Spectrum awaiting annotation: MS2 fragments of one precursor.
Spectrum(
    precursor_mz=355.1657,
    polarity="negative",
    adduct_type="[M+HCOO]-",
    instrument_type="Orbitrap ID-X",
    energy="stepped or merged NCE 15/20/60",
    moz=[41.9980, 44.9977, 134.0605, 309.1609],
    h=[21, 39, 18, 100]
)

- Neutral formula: C19H22N2O2
- SMILES: Cc1ccccc1C(=O)NCC(C)NC(=O)c1ccccc1C
